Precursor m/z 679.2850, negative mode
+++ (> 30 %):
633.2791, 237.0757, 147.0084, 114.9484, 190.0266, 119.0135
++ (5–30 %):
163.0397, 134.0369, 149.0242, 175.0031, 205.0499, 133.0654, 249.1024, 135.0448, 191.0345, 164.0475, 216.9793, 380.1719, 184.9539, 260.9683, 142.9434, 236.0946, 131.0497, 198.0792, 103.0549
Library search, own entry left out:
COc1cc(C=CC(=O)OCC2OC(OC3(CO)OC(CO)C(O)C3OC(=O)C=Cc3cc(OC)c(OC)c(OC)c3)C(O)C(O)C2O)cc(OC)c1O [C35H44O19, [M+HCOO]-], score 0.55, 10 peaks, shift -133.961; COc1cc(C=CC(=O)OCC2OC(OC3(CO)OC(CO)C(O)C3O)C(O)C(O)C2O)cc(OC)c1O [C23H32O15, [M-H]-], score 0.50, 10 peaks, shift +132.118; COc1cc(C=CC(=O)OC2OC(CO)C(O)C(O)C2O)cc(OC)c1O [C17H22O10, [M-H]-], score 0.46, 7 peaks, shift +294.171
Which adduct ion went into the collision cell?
[M+HCOO]-
Elemental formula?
C35H42N2O9
What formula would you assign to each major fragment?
633.2791 C35H41N2O9-; 237.0757 C12H13O5-; 163.0397 C9H7O3-
Natural-product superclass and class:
Alkaloids > Tryptophan alkaloids > Yohimbine-like alkaloids
What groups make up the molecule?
ester, methoxy, tertiary amine, benzene ring, indole, piperidine
Compound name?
rescinnamine
Which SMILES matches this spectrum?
COC(=O)C1C2CC3c4[nH]c5cc(OC)ccc5c4CCN3CC2CC(OC(=O)C=Cc2cc(OC)c(OC)c(OC)c2)C1OC
Which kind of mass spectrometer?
Orbitrap ID-X
Which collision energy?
stepped or merged NCE 15/20/60
